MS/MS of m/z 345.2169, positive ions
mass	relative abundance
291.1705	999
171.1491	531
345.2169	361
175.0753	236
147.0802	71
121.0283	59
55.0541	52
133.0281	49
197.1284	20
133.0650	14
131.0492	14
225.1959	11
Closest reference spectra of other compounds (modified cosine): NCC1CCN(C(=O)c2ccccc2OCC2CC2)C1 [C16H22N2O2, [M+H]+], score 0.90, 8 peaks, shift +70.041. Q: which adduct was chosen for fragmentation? [M+H]+. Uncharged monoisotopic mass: 344.2100. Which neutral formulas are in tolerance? C18H30F2N2S (-0.4 ppm), C20H28N2O3 (-1.1 ppm), C16H32F3O2P (+1.2 ppm), C15H29ClN6O (+1.4 ppm), C12H30ClFN6O2 (-1.9 ppm); 15 CHNOPSFCl formulas within 5 ppm. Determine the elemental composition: C20H28N2O3. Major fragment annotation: 291.1705 C16H23N2O3+, 175.0753 C11H11O2+, 171.1491 C9H19N2O+. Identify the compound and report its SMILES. O=C(c1ccccc1OCC1CC1)N1CCN(C2CCOCC2)CC1. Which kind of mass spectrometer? Orbitrap ID-X. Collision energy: NCE 20.
